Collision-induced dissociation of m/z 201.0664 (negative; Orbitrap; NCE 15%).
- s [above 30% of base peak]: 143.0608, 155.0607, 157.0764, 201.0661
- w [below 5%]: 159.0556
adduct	[M-H]-
neutral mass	202.0742
candidate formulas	C8H14ClF3 (+0.3 ppm), C6H11ClN6 (+1.5 ppm), C11H10N2O2 (-2.7 ppm), C6H10F4N2O (+3.7 ppm)
formula	C11H10N2O2
fragments	157.0764 C10H9N2-, 155.0607 C10H7N2-, 143.0608 C9H7N2-
neutral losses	CO2 (carbon dioxide) to 157.0764; CH2O2 (formic acid (or H2O + CO)) to 155.0607
smiles	O=C(O)Cn1cncc1-c1ccccc1
